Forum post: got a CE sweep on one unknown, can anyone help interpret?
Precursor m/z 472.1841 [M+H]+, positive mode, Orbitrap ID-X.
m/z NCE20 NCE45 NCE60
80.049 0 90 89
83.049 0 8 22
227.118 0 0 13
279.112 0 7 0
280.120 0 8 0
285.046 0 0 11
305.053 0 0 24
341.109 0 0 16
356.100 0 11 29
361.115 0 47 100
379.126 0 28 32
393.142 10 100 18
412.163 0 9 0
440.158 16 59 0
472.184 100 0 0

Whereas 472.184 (C25H25F3N3O3+) is the most intense fragment under gentle conditions, 361.115 (C19H16F3N2O2+) prevails under harsh ones.
Q: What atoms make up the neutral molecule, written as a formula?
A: C25H24F3N3O3
Q: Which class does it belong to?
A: Organoheterocyclic compounds > Quinolines and derivatives > Phenylquinolines
Q: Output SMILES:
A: COC(=O)C1=C(N)N(c2cccc(C(F)(F)F)c2)C2=C(C(=O)CC(C)(C)C2)C1c1cccnc1
